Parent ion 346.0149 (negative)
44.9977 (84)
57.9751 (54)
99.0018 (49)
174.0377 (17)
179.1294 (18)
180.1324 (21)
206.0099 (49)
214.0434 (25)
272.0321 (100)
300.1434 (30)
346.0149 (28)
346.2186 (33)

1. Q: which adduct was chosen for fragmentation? [M-H]-
2. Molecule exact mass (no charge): 347.0221
3. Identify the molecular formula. C15H13N3OS3
4. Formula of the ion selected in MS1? C15H12N3OS3-
5. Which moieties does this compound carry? amide, thioether, benzene ring, thiazole
6. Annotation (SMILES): Cc1ccc(-c2csc(SCC(=O)Nc3nccs3)n2)cc1
7. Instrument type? Orbitrap ID-X
8. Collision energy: stepped or merged NCE 20/30/60
